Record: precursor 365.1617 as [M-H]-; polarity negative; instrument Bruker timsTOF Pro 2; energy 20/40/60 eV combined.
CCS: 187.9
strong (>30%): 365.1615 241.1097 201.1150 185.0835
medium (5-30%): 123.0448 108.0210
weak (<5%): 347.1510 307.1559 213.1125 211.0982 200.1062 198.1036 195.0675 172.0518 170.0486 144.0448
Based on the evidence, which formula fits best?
C20H22N4O3
The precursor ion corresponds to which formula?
C20H21N4O3-
Fragment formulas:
241.1097 C13H13N4O-, 201.1150 C11H13N4-, 185.0835 C10H9N4-
Functional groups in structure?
amide; methoxy; benzene ring
Structure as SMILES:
COc1cccc(OCC(=O)Nc2ccccc2-c2nc(C(C)C)n[nH]2)c1
